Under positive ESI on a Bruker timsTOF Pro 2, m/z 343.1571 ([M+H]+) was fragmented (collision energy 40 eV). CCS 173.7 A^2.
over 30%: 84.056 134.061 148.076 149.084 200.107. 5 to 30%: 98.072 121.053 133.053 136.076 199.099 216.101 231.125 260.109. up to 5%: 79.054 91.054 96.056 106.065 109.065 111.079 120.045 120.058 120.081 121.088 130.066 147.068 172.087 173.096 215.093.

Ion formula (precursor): C18H20FN4O2+
Molecular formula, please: C18H19FN4O2
Which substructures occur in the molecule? methoxy, aniline nitrogen, benzene ring, aryl fluoride
Canonical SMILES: COc1ccc(COc2cccc(F)c2)cc1NCc1ncnn1C
So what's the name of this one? 5-[(3-fluorophenoxy)methyl]-2-methoxy-N-[(1-methyl-1H-1,2,4-triazol-5-yl)methyl]aniline
